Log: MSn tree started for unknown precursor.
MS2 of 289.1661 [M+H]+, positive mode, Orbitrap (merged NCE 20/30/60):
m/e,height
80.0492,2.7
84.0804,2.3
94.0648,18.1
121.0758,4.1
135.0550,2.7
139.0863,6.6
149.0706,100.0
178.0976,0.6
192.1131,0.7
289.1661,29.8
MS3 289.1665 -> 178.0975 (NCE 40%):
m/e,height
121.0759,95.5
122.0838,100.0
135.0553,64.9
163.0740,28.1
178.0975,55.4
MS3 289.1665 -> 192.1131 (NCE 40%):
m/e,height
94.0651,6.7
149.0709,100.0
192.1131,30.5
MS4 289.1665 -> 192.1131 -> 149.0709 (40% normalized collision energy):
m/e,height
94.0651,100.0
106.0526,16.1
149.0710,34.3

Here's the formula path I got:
C15H21N4O2+ -(C6H9NO)-> C9H12N3O+
C15H21N4O2+ -(C5H7NO)-> C10H14N3O+ -(C2H5N)-> C8H9N2O+
1. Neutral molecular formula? C15H20N4O2
2. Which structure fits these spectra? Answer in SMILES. CN(C)c1ccc(C(=O)N2CCN(C3CC3)C(=O)C2)cn1
